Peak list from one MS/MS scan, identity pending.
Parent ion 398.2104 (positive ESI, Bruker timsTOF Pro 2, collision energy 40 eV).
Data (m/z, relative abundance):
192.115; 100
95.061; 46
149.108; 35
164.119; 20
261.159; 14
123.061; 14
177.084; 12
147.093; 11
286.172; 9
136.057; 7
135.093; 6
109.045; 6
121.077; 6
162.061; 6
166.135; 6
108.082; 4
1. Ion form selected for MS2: [M+H]+
2. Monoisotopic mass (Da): 397.2026
3. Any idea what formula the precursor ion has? C20H25FN7O+
4. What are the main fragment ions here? 286.172 C17H21FN3+, 192.115 C10H14N3O+, 123.061 C8H8F+
5. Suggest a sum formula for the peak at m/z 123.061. C8H8F+
6. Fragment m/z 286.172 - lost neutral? C3H4N4O
7. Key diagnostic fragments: 109.045 = fluorobenzyl
8. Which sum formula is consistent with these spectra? C20H24FN7O
9. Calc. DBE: 12
10. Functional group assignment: amide; benzene ring; pyrrolidine; pyrazole; aryl fluoride
11. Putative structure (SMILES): Cc1nnnn1C(Cc1ccc(F)cc1)C(=O)N1CCC(Cc2cnn(C)c2)C1
